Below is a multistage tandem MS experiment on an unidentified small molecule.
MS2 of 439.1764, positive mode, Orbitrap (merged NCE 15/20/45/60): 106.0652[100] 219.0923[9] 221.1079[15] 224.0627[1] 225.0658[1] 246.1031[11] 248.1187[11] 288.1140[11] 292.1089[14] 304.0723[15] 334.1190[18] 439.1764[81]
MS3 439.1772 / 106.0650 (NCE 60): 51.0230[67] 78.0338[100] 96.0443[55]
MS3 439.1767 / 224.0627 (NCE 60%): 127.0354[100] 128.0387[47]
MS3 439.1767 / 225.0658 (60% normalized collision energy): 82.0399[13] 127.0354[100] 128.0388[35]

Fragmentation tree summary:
C26H23N4O3+, minus C19H15N3O3 gives C7H8N+
What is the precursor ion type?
[M+H]+
Chemical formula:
C26H22N4O3
What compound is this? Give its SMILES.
Cc1noc(C)c1-c1cnc2c(-c3ccc(C(=O)O)cc3)cn(C(C)c3ccccn3)c2c1
